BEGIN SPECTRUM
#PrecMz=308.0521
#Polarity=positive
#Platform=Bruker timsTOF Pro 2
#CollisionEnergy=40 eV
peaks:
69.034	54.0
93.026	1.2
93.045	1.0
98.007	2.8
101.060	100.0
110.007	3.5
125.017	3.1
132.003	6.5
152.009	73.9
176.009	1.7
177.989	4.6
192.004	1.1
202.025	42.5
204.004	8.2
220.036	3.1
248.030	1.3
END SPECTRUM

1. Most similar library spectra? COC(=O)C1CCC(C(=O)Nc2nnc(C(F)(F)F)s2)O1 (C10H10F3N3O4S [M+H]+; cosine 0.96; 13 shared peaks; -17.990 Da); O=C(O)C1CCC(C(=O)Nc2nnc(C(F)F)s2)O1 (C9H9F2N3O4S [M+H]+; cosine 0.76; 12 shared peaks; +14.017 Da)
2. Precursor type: [M+H]+
3. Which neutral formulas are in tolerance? C12H9N3O7 (+2.5 ppm), C10H11F2N3O4S (+3.2 ppm), C11H4F3N7O (+6.1 ppm), C10H15Cl2N5S (+7.5 ppm), C12H12ClF2NO4 (+8.2 ppm); 71 CHNOPSFCl formulas within 10 ppm
4. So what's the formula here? C10H11F2N3O4S
5. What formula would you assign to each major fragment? 132.003 C3H3FN3S+, 101.060 C5H9O2+, 69.034 C4H5O+
6. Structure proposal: COC(=O)C1CCC(C(=O)Nc2nnc(C(F)F)s2)O1
